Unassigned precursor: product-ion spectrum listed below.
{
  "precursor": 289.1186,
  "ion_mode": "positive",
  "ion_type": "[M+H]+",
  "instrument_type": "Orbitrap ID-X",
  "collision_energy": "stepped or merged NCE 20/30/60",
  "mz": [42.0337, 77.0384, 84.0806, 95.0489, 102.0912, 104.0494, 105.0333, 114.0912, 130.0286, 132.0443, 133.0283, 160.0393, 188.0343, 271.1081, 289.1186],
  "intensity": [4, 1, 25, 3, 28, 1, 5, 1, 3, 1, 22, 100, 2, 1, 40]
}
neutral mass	288.1110
precursor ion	C15H17N2O4+
fragments	160.0393 C9H6NO2+, 102.0912 C5H12NO+, 84.0806 C5H10N+
diagnostic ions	105.0333 = benzoyl
formula	C15H16N2O4
rdbe	9
groups	amide, imide, alcohol, benzene ring
smiles	c12ccccc1C(=O)N(CC(=O)N1CC(O)(CC)C1)C2=O
